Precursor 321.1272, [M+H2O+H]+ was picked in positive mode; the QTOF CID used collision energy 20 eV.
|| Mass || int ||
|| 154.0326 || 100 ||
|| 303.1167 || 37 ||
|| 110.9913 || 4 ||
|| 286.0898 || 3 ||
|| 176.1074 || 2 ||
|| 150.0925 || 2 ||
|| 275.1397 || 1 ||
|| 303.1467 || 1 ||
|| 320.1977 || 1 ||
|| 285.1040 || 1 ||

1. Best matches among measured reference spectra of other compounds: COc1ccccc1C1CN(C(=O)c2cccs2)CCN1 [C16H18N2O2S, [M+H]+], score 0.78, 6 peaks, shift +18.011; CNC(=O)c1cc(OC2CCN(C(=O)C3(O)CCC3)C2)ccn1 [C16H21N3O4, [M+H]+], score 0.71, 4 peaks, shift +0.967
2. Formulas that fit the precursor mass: C11H21F2O5P (-0.4 ppm), C14H12F2N6 (+0.7 ppm), C16H18N2O2S (+1.5 ppm), C10H23ClN2O4S (+8.8 ppm); 49 CHNOPSFCl formulas within 10 ppm
3. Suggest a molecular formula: C16H18N2O2S
4. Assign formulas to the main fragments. 303.1167 C16H19N2O2S+, 154.0326 C7H8NOS+, 110.9913 C5H3OS+
5. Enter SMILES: COc1ccc(C2CNCCN2C(=O)c2cccs2)cc1
